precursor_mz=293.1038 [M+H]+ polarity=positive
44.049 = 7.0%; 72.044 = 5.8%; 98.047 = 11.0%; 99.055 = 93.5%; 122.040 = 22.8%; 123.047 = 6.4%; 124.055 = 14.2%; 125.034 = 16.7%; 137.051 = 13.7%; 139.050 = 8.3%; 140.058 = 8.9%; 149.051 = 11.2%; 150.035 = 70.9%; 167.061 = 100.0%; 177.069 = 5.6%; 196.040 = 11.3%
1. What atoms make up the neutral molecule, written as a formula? C13H13FN4O3
2. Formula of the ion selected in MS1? C13H14FN4O3+
3. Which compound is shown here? 2-fluoro-5-({[(5-methyl-1,2-oxazol-3-yl)carbamoyl]methyl}amino)benzamide
4. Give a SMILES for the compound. c1cc(F)c(C(N)=O)cc1NCC(=O)Nc1cc(C)on1
5. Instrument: Orbitrap ID-X
6. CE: 45% (normalized)
